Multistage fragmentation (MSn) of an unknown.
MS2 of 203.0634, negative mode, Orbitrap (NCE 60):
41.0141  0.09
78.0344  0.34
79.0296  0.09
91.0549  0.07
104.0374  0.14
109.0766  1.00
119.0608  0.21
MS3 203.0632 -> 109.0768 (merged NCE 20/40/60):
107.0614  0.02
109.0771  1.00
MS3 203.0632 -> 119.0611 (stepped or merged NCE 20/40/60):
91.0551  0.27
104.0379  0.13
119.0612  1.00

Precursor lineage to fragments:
C8H9F2N2O2- -(C2F2O2)-> C6H9N2-
C8H9F2N2O2- -(CH2F2O2)-> C7H7N2-
Q: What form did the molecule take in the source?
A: [M-H]-
Q: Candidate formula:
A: C8H10F2N2O2
Q: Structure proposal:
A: C(=O)(O)Cc1c(C)nn(C(F)F)c1C
